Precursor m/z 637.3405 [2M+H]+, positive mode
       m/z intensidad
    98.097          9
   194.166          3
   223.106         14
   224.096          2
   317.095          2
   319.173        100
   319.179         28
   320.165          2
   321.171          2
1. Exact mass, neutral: 318.1667
2. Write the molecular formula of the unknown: C14H21F3N4O
3. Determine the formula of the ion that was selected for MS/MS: C28H43F6N8O2+
4. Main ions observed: 98.097 C6H12N+
5. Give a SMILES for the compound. Cc1n[nH]c(C)c1C1CCCCCN1C(=O)NCC(F)(F)F
6. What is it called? 2-(3,5-dimethyl-1H-pyrazol-4-yl)-N-(2,2,2-trifluoroethyl)azepane-1-carboxamide
7. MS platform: Bruker timsTOF Pro 2
8. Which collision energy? 40 eV
9. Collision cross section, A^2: 241.4
